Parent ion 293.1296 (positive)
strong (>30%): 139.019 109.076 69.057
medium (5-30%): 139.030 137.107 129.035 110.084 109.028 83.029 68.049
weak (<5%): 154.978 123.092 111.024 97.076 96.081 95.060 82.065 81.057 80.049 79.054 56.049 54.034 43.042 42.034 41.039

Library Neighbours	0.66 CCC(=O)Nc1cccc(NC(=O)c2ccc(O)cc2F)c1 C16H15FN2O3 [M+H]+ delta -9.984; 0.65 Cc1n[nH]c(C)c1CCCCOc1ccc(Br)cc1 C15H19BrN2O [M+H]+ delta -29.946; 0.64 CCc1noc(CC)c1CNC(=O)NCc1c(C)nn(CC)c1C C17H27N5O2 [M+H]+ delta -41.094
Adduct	[M+H]+
Candidate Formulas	C15H17FN2O3 (0.0 ppm), C13H19F3N2S (+0.8 ppm), C12H21ClF4O (+2.1 ppm), C17H21ClO2 (-2.3 ppm), C10H17F5N2O2 (+4.5 ppm); 17 CHNOPSFCl formulas within 5 ppm
Formula	C15H17FN2O3
Class	Benzenoids > Benzene and substituted derivatives > Benzoic acids and derivatives
Groups	carboxylic acid, benzene ring, pyrazole, aryl fluoride
Smiles	n1[nH]c(C)c(CCCOc2cc(C(=O)O)ccc2F)c1C
Name	Acoramidis
Instrument	Orbitrap ID-X
Collision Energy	NCE 60%
